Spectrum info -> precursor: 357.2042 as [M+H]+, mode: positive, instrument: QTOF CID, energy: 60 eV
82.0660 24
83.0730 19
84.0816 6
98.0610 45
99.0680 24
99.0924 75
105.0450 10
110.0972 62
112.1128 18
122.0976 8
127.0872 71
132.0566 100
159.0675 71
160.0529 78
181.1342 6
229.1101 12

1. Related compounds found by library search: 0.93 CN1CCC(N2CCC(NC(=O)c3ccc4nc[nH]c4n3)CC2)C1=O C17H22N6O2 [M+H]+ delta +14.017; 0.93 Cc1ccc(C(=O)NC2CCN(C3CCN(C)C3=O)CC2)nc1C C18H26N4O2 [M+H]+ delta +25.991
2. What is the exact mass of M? 356.1961
3. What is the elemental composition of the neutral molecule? C18H24N6O2
4. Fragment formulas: 160.0529 C8H6N3O+; 132.0566 C7H6N3+; 99.0924 C5H11N2+
5. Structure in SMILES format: CN1CCC(N2CCC(NC(=O)c3ccnc4c3ncn4C)CC2)C1=O
